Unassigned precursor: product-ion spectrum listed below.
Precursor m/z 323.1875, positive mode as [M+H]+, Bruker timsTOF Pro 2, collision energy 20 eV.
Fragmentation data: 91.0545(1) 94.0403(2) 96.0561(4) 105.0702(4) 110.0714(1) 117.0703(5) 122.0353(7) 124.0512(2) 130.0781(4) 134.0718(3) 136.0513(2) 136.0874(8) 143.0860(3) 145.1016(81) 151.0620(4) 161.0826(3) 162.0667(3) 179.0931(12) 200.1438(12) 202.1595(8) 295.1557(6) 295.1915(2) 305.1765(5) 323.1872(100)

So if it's [M+H]+, the molecule itself is 323.1875 - 1.0073 = 322.1802 Da.
Candidates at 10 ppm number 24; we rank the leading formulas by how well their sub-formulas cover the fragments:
C19H22N4O +2.7 ppm, 99%
C16H23FN4O2 -0.9 ppm, 93%
C16H26N4OS -7.8 ppm, 93%
The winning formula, C19H22N4O, shows a +2.7 ppm deviation and RDBE 11.
Breaking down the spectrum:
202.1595 C14H20N+, loss of C5H3N3O
200.1438 C14H18N+, loss of C5H5N3O
179.0931 C8H11N4O+, loss of C11H12
145.1016 C11H13+, loss of C8H10N4O
136.0874 C7H10N3+, loss of C12H13NO
Suggested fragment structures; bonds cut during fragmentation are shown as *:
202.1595 *N(C1CC1)C1CC(c2ccccc2C)C1
200.1438 *N(C1CC1)C1CC(c2ccccc2C)C1
179.0931 *N(C(=O)c1nccnc1N)C1CC1
145.1016 *C1CC(c2ccccc2C)C1
This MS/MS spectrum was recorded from Cc1ccccc1C1CC(N(C(=O)c2nccnc2N)C2CC2)C1, which has the formula C19H22N4O.
